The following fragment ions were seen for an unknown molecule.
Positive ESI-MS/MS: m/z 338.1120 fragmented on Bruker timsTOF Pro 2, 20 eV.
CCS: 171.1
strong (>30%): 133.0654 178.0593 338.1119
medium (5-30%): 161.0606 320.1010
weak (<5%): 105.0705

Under [M+H]+, neutral M equals 338.1120 - 1.0073 = 337.1047 Da.
73 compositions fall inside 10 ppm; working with C16H14F3N3O2 (+2.7 ppm; RDBE 10).
Product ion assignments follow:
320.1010 C16H13F3N3O+, loss of water (H2O)
178.0593 C6H7F3N3+, loss of C10H8O2
161.0606 C10H9O2+, loss of C6H6F3N3
133.0654 C9H9O+, loss of C7H6F3N3O
Interpreted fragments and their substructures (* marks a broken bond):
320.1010 *CC(Cc1ccccc1*)C(=O)NCc1ncc(C(F)(F)F)cn1
178.0593 *NCc1ncc(C(F)(F)F)cn1
161.0606 *C(=O)C1COc2ccccc2C1
133.0654 *C1COc2ccccc2C1
Pretty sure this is O=C(NCc1ncc(C(F)(F)F)cn1)C1COc2ccccc2C1 - formula checks out as C16H14F3N3O2.
